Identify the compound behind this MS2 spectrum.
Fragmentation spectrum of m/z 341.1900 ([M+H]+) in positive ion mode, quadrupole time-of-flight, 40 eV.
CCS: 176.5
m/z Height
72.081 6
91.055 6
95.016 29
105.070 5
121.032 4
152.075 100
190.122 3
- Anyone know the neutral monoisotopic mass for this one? 340.1821
- Write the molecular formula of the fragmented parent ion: C17H29N2O3S+
- Major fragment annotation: 152.075 C5H14NO2S+, 121.032 C4H9O2S+, 95.016 C2H7O2S+, 91.055 C7H7+, 72.081 C4H10N+
- Determine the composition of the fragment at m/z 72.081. C4H10N+
- what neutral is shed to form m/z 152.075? C12H15NO
- Characteristic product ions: 91.055 = benzyl/tropylium
- Which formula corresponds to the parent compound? C17H28N2O3S
- In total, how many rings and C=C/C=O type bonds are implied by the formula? 5
- Functional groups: urea; benzene ring
- Output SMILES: CC(CS(C)(=O)=O)N(C)C(=O)NCC(C)(C)Cc1ccccc1
